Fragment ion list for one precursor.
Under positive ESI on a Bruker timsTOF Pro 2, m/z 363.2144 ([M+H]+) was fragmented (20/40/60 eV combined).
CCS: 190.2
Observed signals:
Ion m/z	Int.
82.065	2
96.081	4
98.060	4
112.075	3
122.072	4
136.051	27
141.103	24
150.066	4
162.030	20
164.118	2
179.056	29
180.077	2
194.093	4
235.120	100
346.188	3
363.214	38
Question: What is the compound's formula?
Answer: C17H26N6O3
Question: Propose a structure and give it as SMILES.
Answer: CCCCn1c(=O)[nH]c(=O)c2c1nc(CN1CCC(C(N)=O)CC1)n2C
Question: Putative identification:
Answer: 1-[(3-butyl-7-methyl-2,6-dioxo-2,3,6,7-tetrahydro-1H-purin-8-yl)methyl]piperidine-4-carboxamide
